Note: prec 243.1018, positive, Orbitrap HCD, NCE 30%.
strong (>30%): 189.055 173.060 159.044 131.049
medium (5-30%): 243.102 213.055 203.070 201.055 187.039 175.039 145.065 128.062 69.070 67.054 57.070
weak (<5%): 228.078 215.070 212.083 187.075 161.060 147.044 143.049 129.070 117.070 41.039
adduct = [M+H-H2O]+
formula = C15H16O4
class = Phenylpropanoids and polyketides > Coumarins and derivatives
name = Micromarin F
smiles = COc1ccc2ccc(=O)oc2c1CC=C(C)CO
reported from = Micromelum minutum
